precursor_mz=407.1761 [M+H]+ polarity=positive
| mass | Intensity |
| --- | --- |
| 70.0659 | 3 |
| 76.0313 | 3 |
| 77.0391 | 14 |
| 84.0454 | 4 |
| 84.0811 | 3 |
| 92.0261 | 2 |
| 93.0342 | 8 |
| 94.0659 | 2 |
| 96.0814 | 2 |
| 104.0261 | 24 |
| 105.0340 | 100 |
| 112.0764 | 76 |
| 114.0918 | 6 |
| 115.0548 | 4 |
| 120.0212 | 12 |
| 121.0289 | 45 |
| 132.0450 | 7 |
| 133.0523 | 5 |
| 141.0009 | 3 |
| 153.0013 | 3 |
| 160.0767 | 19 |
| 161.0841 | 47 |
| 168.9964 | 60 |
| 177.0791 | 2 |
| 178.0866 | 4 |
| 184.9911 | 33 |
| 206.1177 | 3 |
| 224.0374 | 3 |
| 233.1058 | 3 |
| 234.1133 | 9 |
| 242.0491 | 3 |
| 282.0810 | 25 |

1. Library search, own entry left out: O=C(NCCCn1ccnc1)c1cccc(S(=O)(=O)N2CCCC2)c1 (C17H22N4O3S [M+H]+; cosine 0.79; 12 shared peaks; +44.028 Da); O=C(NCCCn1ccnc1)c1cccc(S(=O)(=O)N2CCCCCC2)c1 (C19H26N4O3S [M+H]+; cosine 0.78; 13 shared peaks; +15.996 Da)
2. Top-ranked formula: C19H26N4O4S
3. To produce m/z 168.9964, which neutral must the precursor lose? C12H22N4O
4. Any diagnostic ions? 105.0340 = benzoyl, 77.0391 = phenyl
5. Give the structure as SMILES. C1(C)CN(S(=O)(=O)c2cccc(C(=O)NCCCn3ccnc3)c2)CC(C)O1
6. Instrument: Bruker timsTOF Pro 2
7. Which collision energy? 60 eV
8. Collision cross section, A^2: 193.6
